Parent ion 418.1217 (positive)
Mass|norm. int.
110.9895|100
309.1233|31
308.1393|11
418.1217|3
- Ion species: [M+H]+
- Determine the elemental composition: C23H19N3O3S
- Interpreted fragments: 308.1393 C18H18N3O2+, 110.9895 C5H3OS+
- Give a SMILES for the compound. COc1ccc(-c2c(NC(=O)c3cccs3)n(-c3ccccc3)nc(C)c2=O)cc1
- Instrument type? Orbitrap ID-X
- Which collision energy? NCE 45
